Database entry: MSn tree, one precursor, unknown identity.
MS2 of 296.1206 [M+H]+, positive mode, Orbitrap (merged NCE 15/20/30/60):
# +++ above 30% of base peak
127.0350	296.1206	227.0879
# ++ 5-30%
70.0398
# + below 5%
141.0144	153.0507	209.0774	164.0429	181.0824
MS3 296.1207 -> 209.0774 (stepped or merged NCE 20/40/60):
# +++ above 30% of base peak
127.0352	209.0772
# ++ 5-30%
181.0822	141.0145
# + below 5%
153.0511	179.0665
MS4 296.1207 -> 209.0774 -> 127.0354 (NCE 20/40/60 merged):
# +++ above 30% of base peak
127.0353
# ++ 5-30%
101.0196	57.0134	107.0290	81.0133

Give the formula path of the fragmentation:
C14H16F2N3O2+ -(C2H5N3O)-> C12H11F2O+ -(C5H6O)-> C7H5F2+
1. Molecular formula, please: C14H15F2N3O2
2. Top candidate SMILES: OCC1COC(Cn2cncn2)(c2ccc(F)cc2F)C1
